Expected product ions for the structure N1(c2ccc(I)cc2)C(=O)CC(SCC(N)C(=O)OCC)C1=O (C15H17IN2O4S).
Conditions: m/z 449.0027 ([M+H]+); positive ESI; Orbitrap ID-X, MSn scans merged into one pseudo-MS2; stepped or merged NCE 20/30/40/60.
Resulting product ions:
moderate (5-30%): 44.9793 [CHS+] / 58.9949 [C2H3S+] / 85.0106 [C4H5S+] / 86.0058 [C3H4NS+] / 86.9898 [C3H3OS+] / 113.0055 [C5H5OS+] / 132.0114 [C4H6NO2S+] / 138.0008 [C6H4NOS+] / 139.0086 [C6H5NOS+] / 145.0522 [C9H7NO+] / 156.0113 [C6H6NO2S+] / 160.0427 [C6H10NO2S+] / 173.0472 [C10H7NO2+] / 202.0533 [C8H12NO3S+] / 331.9236 [C10H7INO2S+] / 357.9392 [C12H9INO2S+] / 431.9760 [C15H15INO4S+]
major (>30%): 184.0063 [C7H6NO3S+] / 212.0377 [C9H10NO3S+] / 230.0481 [C9H12NO4S+]
